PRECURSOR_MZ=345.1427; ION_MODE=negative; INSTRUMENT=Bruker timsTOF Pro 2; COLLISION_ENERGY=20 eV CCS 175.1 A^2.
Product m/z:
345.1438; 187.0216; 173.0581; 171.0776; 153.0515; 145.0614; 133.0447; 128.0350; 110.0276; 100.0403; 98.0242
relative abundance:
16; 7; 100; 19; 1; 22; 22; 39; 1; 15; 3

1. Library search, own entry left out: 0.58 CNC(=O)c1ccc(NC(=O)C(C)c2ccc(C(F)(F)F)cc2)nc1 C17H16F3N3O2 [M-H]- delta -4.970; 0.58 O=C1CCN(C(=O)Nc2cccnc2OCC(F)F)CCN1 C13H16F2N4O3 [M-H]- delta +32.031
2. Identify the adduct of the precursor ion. [M-H]-
3. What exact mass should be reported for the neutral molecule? 346.1504
4. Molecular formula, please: C16H21F3N2O3
5. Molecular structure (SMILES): CC(NC(=O)NC1COCC1O)C(C)c1ccccc1C(F)(F)F
6. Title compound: 3-(4-hydroxyoxolan-3-yl)-1-{3-[2-(trifluoromethyl)phenyl]butan-2-yl}urea
